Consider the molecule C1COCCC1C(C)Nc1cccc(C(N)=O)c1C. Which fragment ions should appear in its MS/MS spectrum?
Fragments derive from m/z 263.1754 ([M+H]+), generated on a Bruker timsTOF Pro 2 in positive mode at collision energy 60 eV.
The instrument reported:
> 30 %	93.058
5–30 %	77.039; 91.055; 106.066; 108.081
≤ 5 %	65.039; 79.055; 92.050; 95.086
